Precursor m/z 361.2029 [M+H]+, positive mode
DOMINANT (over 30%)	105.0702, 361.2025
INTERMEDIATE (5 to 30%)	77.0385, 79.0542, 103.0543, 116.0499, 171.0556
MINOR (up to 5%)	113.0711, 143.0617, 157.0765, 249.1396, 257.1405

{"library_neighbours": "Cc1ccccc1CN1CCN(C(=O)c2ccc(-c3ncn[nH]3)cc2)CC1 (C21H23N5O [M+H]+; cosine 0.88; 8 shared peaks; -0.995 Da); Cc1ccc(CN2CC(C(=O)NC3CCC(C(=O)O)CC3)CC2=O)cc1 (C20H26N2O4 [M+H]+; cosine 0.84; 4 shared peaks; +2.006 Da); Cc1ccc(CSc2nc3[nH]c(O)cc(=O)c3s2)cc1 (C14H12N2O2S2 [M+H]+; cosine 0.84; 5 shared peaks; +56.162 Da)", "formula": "C22H24N4O", "diagnostic_ions": "77.0385 = phenyl", "smiles": "Cc1ccccc1CN1CCN(C(=O)c2cncn2-c2ccccc2)CC1", "instrument": "Bruker timsTOF Pro 2", "collision_energy": "stepped 20/40/60 eV", "ccs": "192.3"}
